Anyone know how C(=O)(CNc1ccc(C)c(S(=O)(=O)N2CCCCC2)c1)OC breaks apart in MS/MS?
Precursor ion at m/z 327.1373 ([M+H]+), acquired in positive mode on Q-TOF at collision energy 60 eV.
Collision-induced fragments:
- abundant (> 30 %): 91.0547 [C7H7+] 117.0581 [C8H7N+] 118.0657 [C8H8N+]
- less abundant (5–30 %): 84.0813 [C5H10N+] 89.0389 [C7H5+] 90.0463 [C7H6+] 116.0498 [C8H6N+] 120.0809 [C8H10N+]
- low abundance (≤ 5 %): 77.0386 [C6H5+] 78.0459 86.0969 [C5H12N+] 104.0496 [C7H6N+] 106.0654 [C7H8N+] 134.0604 [C8H8NO+]
Ion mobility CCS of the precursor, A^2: 167.2
